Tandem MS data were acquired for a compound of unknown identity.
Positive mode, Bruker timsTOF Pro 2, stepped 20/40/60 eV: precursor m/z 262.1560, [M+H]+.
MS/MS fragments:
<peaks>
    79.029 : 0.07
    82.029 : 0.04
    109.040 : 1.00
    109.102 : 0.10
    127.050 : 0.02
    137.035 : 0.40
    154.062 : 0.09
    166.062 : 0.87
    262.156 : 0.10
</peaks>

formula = C14H19N3O2
smiles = COc1cncc(C(=O)N2CC(C)(C)C2C2CC2)n1
